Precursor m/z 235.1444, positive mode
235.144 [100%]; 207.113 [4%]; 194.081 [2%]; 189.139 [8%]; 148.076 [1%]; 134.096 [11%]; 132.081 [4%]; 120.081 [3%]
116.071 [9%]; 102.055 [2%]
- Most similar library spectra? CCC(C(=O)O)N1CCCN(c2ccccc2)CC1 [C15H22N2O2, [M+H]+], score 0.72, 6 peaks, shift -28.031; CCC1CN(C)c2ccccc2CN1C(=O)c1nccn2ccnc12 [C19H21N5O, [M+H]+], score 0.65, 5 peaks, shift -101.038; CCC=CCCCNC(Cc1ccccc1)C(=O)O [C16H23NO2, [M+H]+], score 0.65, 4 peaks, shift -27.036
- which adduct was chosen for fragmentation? [M+H]+
- Best-fit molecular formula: C13H18N2O2
- Main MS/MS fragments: 207.113 C11H15N2O2+, 189.139 C12H17N2+, 134.096 C9H12N+, 132.081 C9H10N+, 116.071 C5H10NO2+
- Unsaturation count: 6
- Candidate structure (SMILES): O=C(O)CN1CCCN(c2ccccc2)CC1
- MS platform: Orbitrap ID-X
- Collision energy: NCE 20
